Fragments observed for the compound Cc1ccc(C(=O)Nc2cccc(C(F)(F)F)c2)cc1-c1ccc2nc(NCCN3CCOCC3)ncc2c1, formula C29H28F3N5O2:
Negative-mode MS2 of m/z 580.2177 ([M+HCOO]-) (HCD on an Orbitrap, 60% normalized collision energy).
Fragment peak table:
m/z (Th): 160.0381; 186.0165; 433.1255; 534.2105
Relative intensity: 46; 100; 40; 58
